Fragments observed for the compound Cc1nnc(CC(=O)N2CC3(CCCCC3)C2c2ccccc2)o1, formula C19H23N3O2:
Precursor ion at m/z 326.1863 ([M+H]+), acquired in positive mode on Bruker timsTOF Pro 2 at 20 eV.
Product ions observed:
30-100%: 142.062 [C5H8N3O2+] 154.062 [C6H8N3O2+]
5-30%: 117.071 [C9H9+] 125.035 [C5H5N2O2+] 143.086 [C11H11+] 185.133 [C14H17+] 326.187 [C19H24N3O2+]
0-5%: 129.070 [C10H9+]
